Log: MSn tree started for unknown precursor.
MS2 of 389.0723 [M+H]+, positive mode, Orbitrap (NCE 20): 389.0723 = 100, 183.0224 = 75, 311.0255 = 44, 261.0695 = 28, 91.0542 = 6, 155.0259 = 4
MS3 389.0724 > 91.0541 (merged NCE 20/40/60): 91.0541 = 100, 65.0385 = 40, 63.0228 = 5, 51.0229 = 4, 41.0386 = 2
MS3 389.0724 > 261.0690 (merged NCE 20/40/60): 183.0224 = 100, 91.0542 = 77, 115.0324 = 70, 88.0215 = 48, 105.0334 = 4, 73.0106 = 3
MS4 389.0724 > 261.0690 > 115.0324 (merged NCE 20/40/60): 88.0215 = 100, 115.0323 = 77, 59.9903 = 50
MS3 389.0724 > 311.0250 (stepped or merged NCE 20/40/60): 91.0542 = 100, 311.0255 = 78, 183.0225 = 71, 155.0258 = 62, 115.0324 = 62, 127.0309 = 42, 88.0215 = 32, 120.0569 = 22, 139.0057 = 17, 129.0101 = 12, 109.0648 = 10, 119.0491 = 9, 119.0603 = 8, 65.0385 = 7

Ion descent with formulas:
C19H18ClN2O3S+ -(C12H11ClN2O3S)-> C7H7+
C19H18ClN2O3S+ -(C6H5ClO)-> C13H13N2O2S+ -(C9H6O2)-> C4H7N2S+
C19H18ClN2O3S+ -(C6H6)-> C13H12ClN2O3S+
formula	C19H17ClN2O3S
smiles	O=c1[nH]c(SCCOc2ccc(Cl)cc2)nc(O)c1Cc1ccccc1
